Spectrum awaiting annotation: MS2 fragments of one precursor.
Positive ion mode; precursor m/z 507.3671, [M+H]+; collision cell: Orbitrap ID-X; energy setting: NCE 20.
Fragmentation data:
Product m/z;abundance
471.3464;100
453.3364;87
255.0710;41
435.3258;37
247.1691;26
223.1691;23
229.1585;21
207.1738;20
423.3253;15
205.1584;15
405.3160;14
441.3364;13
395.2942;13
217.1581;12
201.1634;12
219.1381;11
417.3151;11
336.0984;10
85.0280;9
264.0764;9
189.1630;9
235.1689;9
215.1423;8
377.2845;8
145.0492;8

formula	C30H50O6
smiles	OC1C(O)C2(CO)C(O)CC3(C)C(=CCC4C5(C)CCC(O)C(C)(CO)C5CCC43C)C2CC1(C)C
